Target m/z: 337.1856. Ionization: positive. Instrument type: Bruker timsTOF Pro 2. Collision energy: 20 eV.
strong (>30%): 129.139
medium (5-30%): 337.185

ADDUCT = [M+H]+
FORMULA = C14H23F3N4O2
FRAGMENTS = 129.139 C7H17N2+
SMILES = C(C)N1CCCN(C(=O)NC2CC(=O)N(CC(F)(F)F)C2)CC1
